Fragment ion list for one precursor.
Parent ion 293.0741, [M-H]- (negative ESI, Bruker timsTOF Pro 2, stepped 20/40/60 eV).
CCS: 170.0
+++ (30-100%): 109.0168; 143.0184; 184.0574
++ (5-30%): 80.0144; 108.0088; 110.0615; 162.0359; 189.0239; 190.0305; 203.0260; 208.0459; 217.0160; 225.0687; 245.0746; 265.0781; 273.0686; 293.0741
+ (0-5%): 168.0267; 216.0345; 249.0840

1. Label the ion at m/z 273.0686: C14H10FN2O3-
2. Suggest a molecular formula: C14H12F2N2O3
3. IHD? 9
4. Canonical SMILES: CC1CN(C(=O)Cc2ccon2)c2cc(F)c(F)cc2O1
5. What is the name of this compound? 1-(6,7-difluoro-2-methyl-3,4-dihydro-2H-1,4-benzoxazin-4-yl)-2-(1,2-oxazol-3-yl)ethan-1-one
